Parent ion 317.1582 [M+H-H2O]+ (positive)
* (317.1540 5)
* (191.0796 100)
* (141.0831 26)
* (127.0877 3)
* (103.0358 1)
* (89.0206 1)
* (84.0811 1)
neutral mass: 334.1617
candidate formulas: C14H21F3N4O2 (-0.5 ppm), C13H26ClF3N2O2 (-6.0 ppm), C20H19FN4 (+6.3 ppm), C16H22N4O4 (-7.8 ppm); 37 CHNOPSFCl formulas within 10 ppm
formula: C14H21F3N4O2
fragments: 191.0796 C8H10F3N2+; 127.0877 C6H11N2O+
smiles: FC(F)(F)C(NC(=O)NCC1(CO)CC1)c1c(C)nn(C)c1C
instrument: Bruker timsTOF Pro 2
collision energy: stepped 20/40/60 eV
ccs: 168.2
